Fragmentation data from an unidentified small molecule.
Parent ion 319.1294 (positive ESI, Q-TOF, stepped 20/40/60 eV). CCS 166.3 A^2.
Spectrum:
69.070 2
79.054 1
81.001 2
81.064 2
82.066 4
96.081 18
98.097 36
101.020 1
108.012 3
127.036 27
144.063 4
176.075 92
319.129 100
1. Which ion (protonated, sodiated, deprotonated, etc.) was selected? [M+H]+
2. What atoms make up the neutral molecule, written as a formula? C14H20F2N2O2S
3. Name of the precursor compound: N-[(2,3-difluorophenyl)methyl]-1-methanesulfonyl-3-methylpiperidin-4-amine
4. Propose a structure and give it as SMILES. CC1CN(S(C)(=O)=O)CCC1NCc1cccc(F)c1F
